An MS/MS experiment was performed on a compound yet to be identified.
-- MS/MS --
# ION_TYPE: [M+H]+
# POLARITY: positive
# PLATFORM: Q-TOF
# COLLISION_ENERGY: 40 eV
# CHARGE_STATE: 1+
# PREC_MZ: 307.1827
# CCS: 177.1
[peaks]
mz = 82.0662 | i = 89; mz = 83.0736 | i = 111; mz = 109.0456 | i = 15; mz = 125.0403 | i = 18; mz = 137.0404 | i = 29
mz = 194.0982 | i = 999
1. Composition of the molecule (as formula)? C17H23FN2O2
2. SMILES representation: O=C(CN1CCC(Oc2cccc(F)c2)C1)N1CCCCC1
